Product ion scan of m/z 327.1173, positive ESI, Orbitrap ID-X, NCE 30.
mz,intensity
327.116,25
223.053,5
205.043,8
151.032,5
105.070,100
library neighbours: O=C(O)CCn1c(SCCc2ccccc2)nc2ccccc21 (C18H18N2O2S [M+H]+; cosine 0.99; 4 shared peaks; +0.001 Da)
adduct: [M+H]+
neutral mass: 326.1100
formula: C15H19FN2O3S
fragments: 151.032 C7H7N2S+; 105.070 C8H9+
smiles: Cc1cc(S(=O)(=O)NCCC(O)c2cccn2C)ccc1F
